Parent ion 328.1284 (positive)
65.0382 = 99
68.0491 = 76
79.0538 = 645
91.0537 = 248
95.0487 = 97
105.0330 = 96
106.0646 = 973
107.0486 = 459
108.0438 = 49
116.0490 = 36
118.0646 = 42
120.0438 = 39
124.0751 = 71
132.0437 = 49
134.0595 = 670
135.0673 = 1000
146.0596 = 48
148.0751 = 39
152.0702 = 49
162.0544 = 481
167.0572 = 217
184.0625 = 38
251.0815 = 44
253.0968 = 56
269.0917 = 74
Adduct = [M+H]+
Formula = C17H17N3O4
Precursor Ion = C17H18N3O4+
Fragments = 162.0544 C9H8NO2+, 135.0673 C8H9NO+, 134.0595 C8H8NO+, 107.0486 C7H7O+, 106.0646 C7H8N+, 91.0537 C7H7+, 79.0538 C6H7+, 65.0382 C5H5+
Smiles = c1cc(NC(=O)c2cc(C3CC3)[nH]c(=O)c2)ccc1OCC(N)=O
Instrument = Orbitrap ID-X
Collision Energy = NCE 60
